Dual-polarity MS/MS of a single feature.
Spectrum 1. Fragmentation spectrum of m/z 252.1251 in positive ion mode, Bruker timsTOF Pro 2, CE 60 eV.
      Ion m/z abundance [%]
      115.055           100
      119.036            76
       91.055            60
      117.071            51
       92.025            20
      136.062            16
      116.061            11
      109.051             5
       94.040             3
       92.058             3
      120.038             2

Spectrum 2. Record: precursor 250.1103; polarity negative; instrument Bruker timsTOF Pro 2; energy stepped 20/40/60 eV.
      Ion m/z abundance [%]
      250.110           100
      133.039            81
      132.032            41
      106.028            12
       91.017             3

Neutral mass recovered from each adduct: 251.1178 from 252.1251 as [M+H]+, 251.1176 from 250.1103 as [M-H]-.
Q: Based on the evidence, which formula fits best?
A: C14H13N5
Q: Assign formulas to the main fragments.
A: from the [M-H]- precursor, 133.039 C5H3N5-; 132.032 C5H2N5-
Q: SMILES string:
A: c1ccc2c(c1)CCC2Nc1ncnc2nc[nH]c12
